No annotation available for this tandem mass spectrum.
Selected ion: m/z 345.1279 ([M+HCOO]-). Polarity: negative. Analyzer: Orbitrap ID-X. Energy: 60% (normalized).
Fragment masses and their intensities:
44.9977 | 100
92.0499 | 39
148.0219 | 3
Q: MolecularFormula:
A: C17H20N2OS
Q: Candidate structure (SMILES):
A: O=C(NCC1(c2cccs2)CCCC1)Nc1ccccc1
